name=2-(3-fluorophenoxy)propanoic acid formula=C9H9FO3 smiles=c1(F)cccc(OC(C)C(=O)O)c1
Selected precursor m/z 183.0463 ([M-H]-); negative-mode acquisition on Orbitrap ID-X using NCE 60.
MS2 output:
mass_to_charge: 41.0029, abundance: 5 | mass_to_charge: 49.0079, abundance: 2 | mass_to_charge: 65.0028, abundance: 3 | mass_to_charge: 91.0185, abundance: 34 | mass_to_charge: 111.0247, abundance: 100
